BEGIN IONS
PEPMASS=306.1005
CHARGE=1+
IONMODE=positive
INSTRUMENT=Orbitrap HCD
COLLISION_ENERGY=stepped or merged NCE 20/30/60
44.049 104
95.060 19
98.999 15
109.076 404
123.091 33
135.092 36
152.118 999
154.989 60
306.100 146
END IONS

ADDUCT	[M+H]+
FORMULA	C15H16ClN3O2
SMILES	Cn1ncc2c1CCCN(C(=O)c1ccc(Cl)cc1O)C2
